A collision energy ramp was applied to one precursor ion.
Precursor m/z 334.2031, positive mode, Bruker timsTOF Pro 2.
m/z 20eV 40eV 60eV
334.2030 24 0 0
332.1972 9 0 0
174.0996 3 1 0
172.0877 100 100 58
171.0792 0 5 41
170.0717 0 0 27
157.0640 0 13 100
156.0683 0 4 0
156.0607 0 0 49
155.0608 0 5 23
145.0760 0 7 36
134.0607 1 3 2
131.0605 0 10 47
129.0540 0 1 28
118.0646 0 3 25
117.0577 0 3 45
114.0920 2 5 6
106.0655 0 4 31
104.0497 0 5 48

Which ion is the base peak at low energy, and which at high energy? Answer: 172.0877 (C10H10N3+) and 157.0640 (C9H7N3+), respectively.
Adduct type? [M+H]+
Product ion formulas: 172.0877 C10H10N3+, 171.0792 C10H9N3+, 170.0717 C10H8N3+, 157.0640 C9H7N3+, 155.0608 C10H7N2+, 145.0760 C9H9N2+, 118.0646 C8H8N+, 117.0577 C8H7N+
Determine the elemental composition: C20H23N5
What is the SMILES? NC1CN(Cc2cn(C)nc2-c2ccncc2)CC1c1ccccc1
Molecule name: (3S,4R)-1-{[1-methyl-3-(pyridin-4-yl)-1H-pyrazol-4-yl]methyl}-4-phenylpyrrolidin-3-amine
